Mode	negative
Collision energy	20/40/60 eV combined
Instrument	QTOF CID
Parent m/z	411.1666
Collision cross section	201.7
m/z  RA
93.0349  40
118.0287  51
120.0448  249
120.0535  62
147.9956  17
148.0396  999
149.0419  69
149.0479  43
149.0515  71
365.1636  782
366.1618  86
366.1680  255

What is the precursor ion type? [M+HCOO]-. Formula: C20H22N4O3. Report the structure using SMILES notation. O=C(CCN1C(=O)COc2ccccc21)Nc1ccc(N2CCCC2)nc1.
